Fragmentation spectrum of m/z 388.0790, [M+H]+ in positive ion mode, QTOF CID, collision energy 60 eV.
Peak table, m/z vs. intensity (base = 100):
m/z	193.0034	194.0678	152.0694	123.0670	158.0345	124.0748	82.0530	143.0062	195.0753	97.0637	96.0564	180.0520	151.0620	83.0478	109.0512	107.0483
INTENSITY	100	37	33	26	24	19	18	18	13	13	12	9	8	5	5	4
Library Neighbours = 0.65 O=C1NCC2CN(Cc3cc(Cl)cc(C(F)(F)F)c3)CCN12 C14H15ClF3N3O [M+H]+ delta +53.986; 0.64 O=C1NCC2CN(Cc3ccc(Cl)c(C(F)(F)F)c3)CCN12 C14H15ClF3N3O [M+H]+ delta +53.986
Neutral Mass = 387.0710
Formula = C15H13ClF3N5O2
Groups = benzene ring; imidazole; pyrimidine; trifluoromethyl; aryl chloride
Smiles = c1c(CNc2nc3c(c(=O)[nH]c(=O)n3C)n2C)ccc(Cl)c1C(F)(F)F
